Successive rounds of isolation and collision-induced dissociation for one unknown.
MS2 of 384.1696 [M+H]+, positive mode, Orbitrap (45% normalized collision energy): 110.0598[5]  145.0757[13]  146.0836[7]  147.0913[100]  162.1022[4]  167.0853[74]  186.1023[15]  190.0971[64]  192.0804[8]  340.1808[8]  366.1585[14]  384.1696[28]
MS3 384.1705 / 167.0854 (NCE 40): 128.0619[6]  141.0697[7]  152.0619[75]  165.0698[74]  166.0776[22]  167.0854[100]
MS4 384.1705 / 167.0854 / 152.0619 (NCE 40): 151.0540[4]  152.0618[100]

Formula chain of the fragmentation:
C24H22N3O2+, minus C11H11N3O2 gives C13H11+, minus CH3 gives C12H8+
Elemental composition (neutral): C24H21N3O2. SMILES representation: Cc1nc2cccc(C)n2c(=O)c1NC(=O)Cc1ccc(-c2ccccc2)cc1.
